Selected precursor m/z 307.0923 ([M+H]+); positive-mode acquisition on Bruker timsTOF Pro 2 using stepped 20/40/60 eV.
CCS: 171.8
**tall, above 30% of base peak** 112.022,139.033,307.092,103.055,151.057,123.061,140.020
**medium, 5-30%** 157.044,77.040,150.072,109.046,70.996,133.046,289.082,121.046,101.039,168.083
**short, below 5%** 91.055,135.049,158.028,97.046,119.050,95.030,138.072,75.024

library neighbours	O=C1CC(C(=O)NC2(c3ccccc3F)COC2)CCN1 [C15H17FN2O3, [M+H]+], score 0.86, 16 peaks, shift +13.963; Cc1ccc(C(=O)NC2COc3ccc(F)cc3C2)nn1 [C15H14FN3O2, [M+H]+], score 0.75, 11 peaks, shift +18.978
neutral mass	306.0838
formula	C15H15FN2O2S
smiles	c1ccc(F)c(C2(NC(=O)Cc3csc(C)n3)COC2)c1
